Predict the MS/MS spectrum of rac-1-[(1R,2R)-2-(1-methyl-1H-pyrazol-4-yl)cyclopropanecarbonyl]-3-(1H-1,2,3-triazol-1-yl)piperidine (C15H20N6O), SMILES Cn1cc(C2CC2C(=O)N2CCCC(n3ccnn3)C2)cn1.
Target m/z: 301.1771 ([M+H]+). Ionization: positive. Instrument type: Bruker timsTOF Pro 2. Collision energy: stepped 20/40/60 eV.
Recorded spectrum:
high (> 30 %): m/z 84.081 149.072 232.145 121.076 301.178
mid (5–30 %): m/z 94.065 80.050 153.114
CCS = 160.2
